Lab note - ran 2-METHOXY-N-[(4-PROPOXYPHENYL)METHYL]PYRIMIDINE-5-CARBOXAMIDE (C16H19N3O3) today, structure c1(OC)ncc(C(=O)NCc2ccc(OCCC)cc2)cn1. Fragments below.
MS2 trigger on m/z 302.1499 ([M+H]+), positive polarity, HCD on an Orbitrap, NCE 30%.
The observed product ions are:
**+++ (above 30% of base peak)** 107.049, 139.050, 149.096, 164.107, 302.150
**++ (5-30%)** 122.060, 273.123
